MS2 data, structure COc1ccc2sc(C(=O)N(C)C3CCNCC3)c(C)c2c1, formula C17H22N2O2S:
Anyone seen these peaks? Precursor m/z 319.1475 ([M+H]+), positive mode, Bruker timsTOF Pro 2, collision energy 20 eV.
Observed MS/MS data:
Tall, > 30 %: 205.032 [C11H9O2S+] 319.147 [C17H23N2O2S+] | Medium, 5–30 %: 84.082 [C5H10N+] 236.073 [C12H14NO2S+] | Short, ≤ 5 %: 236.083
Collision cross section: 180.7
